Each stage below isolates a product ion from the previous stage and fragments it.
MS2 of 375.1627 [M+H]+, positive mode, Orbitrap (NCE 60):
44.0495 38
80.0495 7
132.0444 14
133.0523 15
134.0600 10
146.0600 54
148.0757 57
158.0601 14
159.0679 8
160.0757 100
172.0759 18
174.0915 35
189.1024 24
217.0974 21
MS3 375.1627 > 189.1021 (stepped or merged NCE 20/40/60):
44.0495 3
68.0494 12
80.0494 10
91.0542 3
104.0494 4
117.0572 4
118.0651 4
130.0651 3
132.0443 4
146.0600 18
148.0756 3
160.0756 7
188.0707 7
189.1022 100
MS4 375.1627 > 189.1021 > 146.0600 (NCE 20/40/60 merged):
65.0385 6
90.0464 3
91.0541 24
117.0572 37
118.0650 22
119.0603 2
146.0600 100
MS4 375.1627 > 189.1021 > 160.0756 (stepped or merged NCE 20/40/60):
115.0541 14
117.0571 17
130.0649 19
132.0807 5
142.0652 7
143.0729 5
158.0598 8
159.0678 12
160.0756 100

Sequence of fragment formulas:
C19H21F2N4O2+ -(C8H8F2N2O)-> C11H13N2O+ -(C2H5N)-> C9H8NO+
C19H21F2N4O2+ -(C8H8F2N2O)-> C11H13N2O+ -(CH3N)-> C10H10NO+
{"formula": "C19H20F2N4O2", "smiles": "CC(NC(=O)N1CC2CC(C1)c1cccc(=O)n1C2)c1c(F)cncc1F"}
